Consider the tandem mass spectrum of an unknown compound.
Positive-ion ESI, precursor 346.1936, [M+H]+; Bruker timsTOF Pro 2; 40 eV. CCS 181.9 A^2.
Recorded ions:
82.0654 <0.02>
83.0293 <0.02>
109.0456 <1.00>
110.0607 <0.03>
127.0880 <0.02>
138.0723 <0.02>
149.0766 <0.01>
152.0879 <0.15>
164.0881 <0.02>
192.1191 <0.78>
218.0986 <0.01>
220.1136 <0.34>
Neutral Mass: 345.1853
Precursor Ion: C19H25FN3O2+
Diagnostic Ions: 109.0456 = fluorobenzyl
Formula: C19H24FN3O2
Rdbe: 9
Smiles: Cc1cc(CN(C)C(=O)C2CCCN(Cc3cccc(F)c3)C2)no1
